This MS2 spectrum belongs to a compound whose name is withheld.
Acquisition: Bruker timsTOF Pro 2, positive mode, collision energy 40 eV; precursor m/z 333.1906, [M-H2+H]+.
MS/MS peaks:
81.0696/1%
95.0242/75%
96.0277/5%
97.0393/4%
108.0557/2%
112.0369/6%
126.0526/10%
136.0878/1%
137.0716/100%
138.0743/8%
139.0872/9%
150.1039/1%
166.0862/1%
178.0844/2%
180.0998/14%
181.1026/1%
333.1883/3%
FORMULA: C17H26N4O3
SMILES: Cn1ccnc(N2CCCC(NC(=O)CC3CCCCO3)C2)c1=O
